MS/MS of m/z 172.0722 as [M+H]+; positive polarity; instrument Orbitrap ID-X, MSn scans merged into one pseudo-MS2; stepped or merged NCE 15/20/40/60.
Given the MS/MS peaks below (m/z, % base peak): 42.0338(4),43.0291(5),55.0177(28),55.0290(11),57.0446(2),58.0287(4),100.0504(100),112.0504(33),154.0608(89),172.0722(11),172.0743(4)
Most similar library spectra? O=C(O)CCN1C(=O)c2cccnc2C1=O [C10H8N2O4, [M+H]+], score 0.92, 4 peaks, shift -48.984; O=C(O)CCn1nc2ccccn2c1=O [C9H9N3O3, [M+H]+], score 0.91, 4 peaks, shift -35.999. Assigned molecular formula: C6H9N3O3. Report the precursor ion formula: C6H10N3O3+. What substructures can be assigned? carboxylic acid. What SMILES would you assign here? Cn1cnn(CCC(=O)O)c1=O.
